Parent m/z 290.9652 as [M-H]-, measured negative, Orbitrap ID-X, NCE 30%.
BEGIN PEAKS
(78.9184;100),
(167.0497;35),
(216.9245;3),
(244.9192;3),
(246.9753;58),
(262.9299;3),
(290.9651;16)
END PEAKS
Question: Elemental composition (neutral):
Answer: C13H9BrO3
Question: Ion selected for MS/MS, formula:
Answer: C13H8BrO3-
Question: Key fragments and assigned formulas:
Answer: 246.9753 C12H8BrO-, 167.0497 C12H7O-, 78.9184 Br-
Question: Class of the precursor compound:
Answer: Benzene and substituted derivatives / Biphenyls and derivatives
Question: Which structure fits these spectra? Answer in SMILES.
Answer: O=C(O)c1cc(-c2ccccc2)cc(Br)c1O
Question: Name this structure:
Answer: 3-Bromo-5-phenylsalicylic acid
